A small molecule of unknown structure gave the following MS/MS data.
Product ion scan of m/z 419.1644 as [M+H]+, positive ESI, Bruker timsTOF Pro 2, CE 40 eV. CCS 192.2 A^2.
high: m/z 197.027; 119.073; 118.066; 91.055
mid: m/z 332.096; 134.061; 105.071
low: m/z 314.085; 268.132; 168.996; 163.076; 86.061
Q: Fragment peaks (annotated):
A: 332.096 C17H18NO4S+, 197.027 C9H9O3S+, 168.996 C7H5O3S+, 119.073 C8H9N+, 118.066 C8H8N+, 105.071 C8H9+, 91.055 C7H7+, 86.061 C4H8NO+
Q: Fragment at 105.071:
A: C8H9+
Q: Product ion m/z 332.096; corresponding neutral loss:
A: C4H9NO
Q: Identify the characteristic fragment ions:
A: 91.055 = benzyl/tropylium
Q: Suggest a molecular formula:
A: C21H26N2O5S
Q: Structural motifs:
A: alcohol, tertiary amine, sulfonamide, benzene ring, pyrrolidine
Q: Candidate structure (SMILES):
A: c1(CN2CCC(O)C2)ccc(CNS(=O)(=O)c2cccc3c2OCCCO3)cc1
